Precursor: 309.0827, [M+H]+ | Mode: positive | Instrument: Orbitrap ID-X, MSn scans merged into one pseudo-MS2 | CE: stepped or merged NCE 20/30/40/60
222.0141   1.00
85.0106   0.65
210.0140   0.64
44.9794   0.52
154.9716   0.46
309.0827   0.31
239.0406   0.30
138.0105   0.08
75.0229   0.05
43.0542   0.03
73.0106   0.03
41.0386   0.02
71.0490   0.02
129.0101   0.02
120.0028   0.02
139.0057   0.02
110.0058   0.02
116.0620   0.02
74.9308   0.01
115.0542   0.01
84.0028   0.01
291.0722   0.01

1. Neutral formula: C15H17ClN2OS
2. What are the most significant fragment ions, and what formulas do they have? 239.0406 C11H12ClN2S+, 222.0141 C11H9ClNS+, 210.0140 C10H9ClNS+, 75.0229 C6H3+, 43.0542 C3H7+
3. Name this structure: Azoramide
4. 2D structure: CCCC(=O)NCCc1csc(-c2ccc(Cl)cc2)n1
